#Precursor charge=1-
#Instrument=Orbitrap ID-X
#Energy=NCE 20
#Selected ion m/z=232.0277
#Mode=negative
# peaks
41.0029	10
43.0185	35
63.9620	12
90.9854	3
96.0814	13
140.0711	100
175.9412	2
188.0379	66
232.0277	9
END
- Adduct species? [M-H]-
- MolecularFormula: C8H11NO5S
- Deduced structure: CC1(C)C(C(=O)O)N2C(=O)CC2S1(=O)=O
- Name: Sulbactam
